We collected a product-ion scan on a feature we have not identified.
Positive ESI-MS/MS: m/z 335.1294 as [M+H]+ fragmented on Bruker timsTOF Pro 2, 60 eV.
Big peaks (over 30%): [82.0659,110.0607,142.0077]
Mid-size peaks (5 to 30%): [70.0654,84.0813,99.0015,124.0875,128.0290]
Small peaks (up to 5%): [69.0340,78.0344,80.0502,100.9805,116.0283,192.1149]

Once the [M+H]+ adduct is accounted for, M = 335.1294 - 1.0073 = 334.1221 Da.
Of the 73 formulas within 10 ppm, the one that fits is C14H18N6O2S (+2.8 ppm, RDBE 9).
Consistent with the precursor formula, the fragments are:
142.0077 C4H4N3OS+, loss of C10H15N3O
128.0290 C4H6N3S+, loss of C10H13N3O2
124.0875 C6H10N3+, loss of C8H9N3O2S
110.0607 C6H8NO+, loss of C8H11N5OS
99.0015 C3H3N2S+, loss of C11H16N4O2
84.0813 C5H10N+, loss of C9H9N5O2S
82.0659 C5H8N+, loss of C9H11N5O2S
80.0502 C5H6N+, loss of C9H13N5O2S
70.0654 C4H8N+, loss of C10H11N5O2S; pyrrolinium (proline/pyrrolidine immonium)
Each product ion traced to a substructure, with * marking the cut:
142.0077 *C(=O)Nc1nnc(C)s1
110.0607 *C(=O)CN1CCCC1*
99.0015 *c1nnc(C)s1
84.0813 *CN1CCCC1*
Hence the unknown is Cc1nnc(NC(=O)CN2CCCC2c2noc(C3CC3)n2)s1, corresponding to C14H18N6O2S.
